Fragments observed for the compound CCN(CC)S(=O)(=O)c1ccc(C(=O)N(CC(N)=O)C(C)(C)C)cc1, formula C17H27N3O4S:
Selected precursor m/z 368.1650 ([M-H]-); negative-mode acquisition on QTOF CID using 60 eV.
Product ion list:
m/z 64.9708,12 93.0360,23 98.0138,28 139.9936,100 148.0402,87 155.0838,26
